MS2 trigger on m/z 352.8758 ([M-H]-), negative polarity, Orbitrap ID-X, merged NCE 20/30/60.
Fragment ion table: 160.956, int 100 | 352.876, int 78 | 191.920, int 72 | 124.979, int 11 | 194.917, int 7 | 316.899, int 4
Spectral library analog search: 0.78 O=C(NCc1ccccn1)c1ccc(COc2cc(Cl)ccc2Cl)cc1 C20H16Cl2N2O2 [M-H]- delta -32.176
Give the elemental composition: C12H6Cl4O2S
Observed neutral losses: ClH (hydrogen chloride) to 316.899
Degrees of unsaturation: 8
Chemical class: Organosulfur compounds > Thioethers > Aryl thioethers
Structural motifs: phenol; benzene ring; aryl chloride
Name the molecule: bithionol
Proposed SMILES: Oc1c(Cl)cc(Cl)cc1Sc1cc(Cl)cc(Cl)c1O
